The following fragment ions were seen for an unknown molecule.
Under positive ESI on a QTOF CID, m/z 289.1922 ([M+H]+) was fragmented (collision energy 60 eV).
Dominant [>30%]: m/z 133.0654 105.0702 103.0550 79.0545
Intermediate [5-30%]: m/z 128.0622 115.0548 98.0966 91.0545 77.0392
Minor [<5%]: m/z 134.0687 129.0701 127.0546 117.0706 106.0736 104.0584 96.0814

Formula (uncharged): C17H24N2O2
Detected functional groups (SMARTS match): amide; primary amine; benzene ring; piperidine
Resolved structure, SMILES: C(N)C1CCCCN1C(=O)CC1OCCc2ccccc21
